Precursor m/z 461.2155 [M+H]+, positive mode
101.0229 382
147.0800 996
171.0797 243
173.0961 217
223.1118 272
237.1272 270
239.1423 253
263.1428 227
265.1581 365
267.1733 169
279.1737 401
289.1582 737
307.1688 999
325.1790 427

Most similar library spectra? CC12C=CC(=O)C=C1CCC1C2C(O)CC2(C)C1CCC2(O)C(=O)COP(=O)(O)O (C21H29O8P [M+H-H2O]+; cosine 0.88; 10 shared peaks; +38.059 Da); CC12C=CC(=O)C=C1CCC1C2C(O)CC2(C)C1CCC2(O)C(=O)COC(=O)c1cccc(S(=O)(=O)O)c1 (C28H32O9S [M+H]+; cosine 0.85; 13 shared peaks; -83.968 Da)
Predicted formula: C25H32O8
Which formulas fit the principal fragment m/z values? 307.1688 C21H23O2+; 289.1582 C21H21O+; 147.0800 C10H11O+
Identify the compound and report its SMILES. C1=C2CCC3C(C(O)CC4(C)C3CCC4(O)C(=O)COC(=O)CCC(=O)O)C2(C)C=CC1=O
Known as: Prednisolone hemisuccinate
MS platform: Orbitrap ID-X
CE: NCE 20%
